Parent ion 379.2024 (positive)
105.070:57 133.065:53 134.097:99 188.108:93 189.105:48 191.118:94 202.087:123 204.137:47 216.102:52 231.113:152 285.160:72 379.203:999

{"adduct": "[M+H]+", "candidate_formulas": "C10H25F3N8O4 (+0.1 ppm), C11H29F2N6O4P (-1.3 ppm), C23H26N2O3 (+2.1 ppm); 62 CHNOPSFCl formulas within 10 ppm", "formula": "C23H26N2O3", "precursor_ion": "C23H27N2O3+", "fragments": "231.113 C13H15N2O2+, 202.087 C12H12NO2+, 134.097 C9H12N+", "groups": "imide; phenol; tertiary amine; benzene ring; piperidine", "smiles": "Cc1cccc(C)c1N1C(=O)CC(N2CCC(c3ccc(O)cc3)CC2)C1=O", "instrument": "Bruker timsTOF Pro 2", "collision_energy": "stepped 20/40/60 eV", "ccs": "200.9"}
